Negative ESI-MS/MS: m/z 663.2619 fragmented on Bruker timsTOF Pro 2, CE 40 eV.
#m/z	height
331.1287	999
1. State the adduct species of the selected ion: [2M-H]-
2. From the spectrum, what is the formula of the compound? C15H19F3N2O3
